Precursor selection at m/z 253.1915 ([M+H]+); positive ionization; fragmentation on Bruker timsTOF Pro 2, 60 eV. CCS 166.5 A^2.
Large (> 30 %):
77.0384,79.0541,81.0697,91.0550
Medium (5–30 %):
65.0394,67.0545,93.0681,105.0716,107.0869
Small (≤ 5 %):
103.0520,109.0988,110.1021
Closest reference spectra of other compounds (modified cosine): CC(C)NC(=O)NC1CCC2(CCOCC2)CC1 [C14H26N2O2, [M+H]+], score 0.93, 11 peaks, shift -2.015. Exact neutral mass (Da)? 252.1838. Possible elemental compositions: C14H24N2O2 (+1.8 ppm), C11H25FN2O3 (-2.8 ppm), C9H25ClN6 (+5.2 ppm), C7H21FN8O (+7.9 ppm); 5 CHNOPSFCl formulas within 10 ppm. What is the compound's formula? C14H24N2O2. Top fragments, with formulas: 91.0550 C7H7+, 79.0541 C6H7+, 77.0384 C6H5+. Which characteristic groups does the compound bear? urea. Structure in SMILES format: O=C(NC1CC1)NC1CCC2(CCOCC2)CC1.
